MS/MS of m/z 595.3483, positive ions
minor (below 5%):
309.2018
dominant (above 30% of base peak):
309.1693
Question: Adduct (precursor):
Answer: [2M+Na]+
Question: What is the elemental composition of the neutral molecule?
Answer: C16H22N4O
Question: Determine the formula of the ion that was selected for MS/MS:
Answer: C32H44N8NaO2+
Question: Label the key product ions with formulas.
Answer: 309.1693 C16H22N4NaO+
Question: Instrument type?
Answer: Bruker timsTOF Pro 2
Question: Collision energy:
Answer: stepped 20/40/60 eV
Question: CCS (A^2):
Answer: 281.3
